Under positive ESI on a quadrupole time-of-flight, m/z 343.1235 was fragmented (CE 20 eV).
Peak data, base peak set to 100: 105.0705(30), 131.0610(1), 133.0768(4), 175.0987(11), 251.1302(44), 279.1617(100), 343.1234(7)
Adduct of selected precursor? [M+H]+. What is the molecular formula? C17H18N4O2S. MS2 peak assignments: 175.0987 C9H11N4+; 105.0705 C8H9+. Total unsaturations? 11. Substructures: sulfone; benzene ring; pyridine. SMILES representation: CCn1c(-c2ccccn2)nnc1S(=O)(=O)Cc1ccc(C)cc1.
